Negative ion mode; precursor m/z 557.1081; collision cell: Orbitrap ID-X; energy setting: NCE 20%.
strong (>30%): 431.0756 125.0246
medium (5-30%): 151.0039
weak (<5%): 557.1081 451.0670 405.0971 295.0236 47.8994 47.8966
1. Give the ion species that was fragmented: [M-H]-
2. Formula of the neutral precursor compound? C30H22O11
3. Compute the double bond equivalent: 20
4. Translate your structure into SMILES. O=C1CC(c2ccc(O)cc2)Oc2c1c(O)cc(O)c2C1C(=O)c2c(O)cc(O)cc2OC1c1ccc(O)c(O)c1
